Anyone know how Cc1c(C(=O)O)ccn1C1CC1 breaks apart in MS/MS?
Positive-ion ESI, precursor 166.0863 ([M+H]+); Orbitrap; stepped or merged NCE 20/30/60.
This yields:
<5%: m/z 79.054
5-30%: m/z 41.038 [C3H5+]	80.049 [C5H6N+]	81.057 [C5H7N+]	94.065 [C6H8N+]	106.065 [C7H8N+]	107.073 [C7H9N+]	148.075 [C9H10NO+]	166.086 [C9H12NO2+]
>30%: m/z 122.096 [C8H12N+]
